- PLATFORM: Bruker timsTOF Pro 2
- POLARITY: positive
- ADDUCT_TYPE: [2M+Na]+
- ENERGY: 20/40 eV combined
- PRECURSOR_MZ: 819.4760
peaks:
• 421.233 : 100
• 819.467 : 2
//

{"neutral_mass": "398.2430", "formula": "C21H30N6O2", "precursor_ion": "C42H60N12NaO4+"}
